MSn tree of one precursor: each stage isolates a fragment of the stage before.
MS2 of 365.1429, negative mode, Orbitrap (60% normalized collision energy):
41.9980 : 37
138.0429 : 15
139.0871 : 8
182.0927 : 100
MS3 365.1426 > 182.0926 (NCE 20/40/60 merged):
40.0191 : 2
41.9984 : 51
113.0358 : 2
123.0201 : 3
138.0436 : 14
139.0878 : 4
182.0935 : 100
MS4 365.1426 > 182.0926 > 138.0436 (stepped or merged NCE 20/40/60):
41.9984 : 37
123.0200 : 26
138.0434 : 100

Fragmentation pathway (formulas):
C17H19F2N4O3- -(C9H7F2NO)-> C8H12N3O2- -(C2H6N)-> C6H6N2O2-
1. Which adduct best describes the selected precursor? [M-H]-
2. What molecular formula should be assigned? C17H20F2N4O3
3. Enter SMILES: CC(NC(=O)N1CCC2(CC1)NC(=O)N(C)C2=O)c1cccc(F)c1F
